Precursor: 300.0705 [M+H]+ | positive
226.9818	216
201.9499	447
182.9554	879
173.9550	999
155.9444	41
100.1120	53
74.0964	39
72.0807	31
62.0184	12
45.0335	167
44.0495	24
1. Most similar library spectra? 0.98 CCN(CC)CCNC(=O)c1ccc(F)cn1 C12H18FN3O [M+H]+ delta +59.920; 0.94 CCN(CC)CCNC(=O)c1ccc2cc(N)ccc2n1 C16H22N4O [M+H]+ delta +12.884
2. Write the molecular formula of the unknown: C12H18BrN3O
3. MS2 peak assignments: 226.9818 C8H8BrN2O+, 182.9554 C6H4BrN2+, 100.1120 C6H14N+
4. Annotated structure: CCN(CC)CCNC(=O)c1ccc(Br)cn1
5. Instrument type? Orbitrap ID-X
6. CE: 60% (normalized)
